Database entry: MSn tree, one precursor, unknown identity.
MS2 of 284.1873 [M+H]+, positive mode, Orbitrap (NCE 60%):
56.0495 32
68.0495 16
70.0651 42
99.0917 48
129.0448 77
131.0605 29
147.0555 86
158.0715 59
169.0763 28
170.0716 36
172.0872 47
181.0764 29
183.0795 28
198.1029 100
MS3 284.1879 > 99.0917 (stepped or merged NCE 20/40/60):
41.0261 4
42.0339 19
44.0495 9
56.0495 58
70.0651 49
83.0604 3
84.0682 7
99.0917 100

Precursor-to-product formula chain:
C16H22N5+ -(C11H11N3)-> C5H11N2+
formula: C16H21N5
smiles: C1CN(c2cnc3ccccc3n2)CC1N1CCNCC1
